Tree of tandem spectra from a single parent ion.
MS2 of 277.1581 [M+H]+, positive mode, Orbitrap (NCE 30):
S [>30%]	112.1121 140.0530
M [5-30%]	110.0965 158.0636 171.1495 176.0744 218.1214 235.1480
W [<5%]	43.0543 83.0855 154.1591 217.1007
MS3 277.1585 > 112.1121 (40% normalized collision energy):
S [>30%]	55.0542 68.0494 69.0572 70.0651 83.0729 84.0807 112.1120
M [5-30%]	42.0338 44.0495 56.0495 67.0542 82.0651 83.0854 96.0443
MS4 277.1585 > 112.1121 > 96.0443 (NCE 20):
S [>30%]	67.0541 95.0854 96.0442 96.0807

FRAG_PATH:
C12H25N2O3S+ -(C5H11NO3S)-> C7H14N+
formula	C12H24N2O3S
smiles	CCC1CN(S(=O)(=O)C(C)C)CCC1NC(C)=O
